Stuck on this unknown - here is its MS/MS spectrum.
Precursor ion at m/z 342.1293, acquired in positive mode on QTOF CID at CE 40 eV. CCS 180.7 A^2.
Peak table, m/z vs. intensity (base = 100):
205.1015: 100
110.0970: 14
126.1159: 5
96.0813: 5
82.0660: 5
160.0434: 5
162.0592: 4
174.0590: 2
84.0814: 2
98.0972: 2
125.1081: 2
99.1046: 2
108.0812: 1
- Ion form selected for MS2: [M+H]+
- Neutral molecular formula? C15H20FN3O3S
- SMILES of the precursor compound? CS(=O)(=O)NCC1CCN(Cc2nc3ccc(F)cc3o2)CC1
